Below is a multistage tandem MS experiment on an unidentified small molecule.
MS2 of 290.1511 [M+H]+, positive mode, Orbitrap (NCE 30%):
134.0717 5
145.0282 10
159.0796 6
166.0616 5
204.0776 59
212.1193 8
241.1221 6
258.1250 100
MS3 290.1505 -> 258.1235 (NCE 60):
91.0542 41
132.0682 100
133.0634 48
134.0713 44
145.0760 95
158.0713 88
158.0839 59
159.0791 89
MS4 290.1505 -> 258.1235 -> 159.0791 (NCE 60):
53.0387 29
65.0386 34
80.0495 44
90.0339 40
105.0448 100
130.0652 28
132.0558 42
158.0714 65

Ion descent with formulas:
C15H20N3O3+ -(CH4O)-> C14H16N3O2+ -(C5H7O2)-> C9H9N3+
FORMULA	C15H19N3O3
SMILES	C1(OC)C2CC3CN(c4ncc(C)cc4[N+](=O)[O-])C1C3C2
